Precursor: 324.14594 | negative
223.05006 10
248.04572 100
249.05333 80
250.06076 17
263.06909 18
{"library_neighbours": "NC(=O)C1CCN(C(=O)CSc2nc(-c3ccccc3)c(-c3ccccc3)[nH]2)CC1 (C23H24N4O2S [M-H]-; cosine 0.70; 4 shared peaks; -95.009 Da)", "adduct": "[M-H]-", "candidate_formulas": "C17H19N5O2 (-2.0 ppm), C14H28FNO2S2 (-4.1 ppm), C11H24ClN5O4 (+4.7 ppm); 15 CHNOPSFCl formulas within 5 ppm", "formula": "C17H19N5O2", "fragments": "263.06909 C15H9N3O2-, 250.06076 C14H8N3O2-, 249.05333 C14H7N3O2-, 248.04572 C14H6N3O2-, 223.05006 C13H7N2O2-", "rdbe": "11", "class": "Isoquinolines and derivatives / Isoquinoline quinones", "name": "Pixantrone", "smiles": "NCCNc1ccc(NCCN)c2c1C(=O)c1ccncc1C2=O", "instrument": "Orbitrap ID-X", "collision_energy": "60% (normalized)"}
